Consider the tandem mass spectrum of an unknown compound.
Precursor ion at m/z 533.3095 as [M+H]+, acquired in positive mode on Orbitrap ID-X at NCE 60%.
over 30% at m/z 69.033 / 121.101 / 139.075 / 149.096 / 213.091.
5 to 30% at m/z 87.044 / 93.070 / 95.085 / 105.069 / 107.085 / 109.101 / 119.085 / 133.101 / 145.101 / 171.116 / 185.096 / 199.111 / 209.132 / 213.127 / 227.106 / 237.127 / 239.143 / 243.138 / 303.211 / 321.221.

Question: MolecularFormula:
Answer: C30H44O8
Question: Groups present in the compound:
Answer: carboxylic acid; ketone; alcohol; steroid-type tetracycle
Question: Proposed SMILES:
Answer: CC(CC(=O)CC(C)C1CC(=O)C2(C)C3=C(C(=O)C(O)C12C)C1(C)CCC(O)C(C)(C)C1CC3O)C(=O)O
Question: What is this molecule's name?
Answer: Ganoderic Acid G
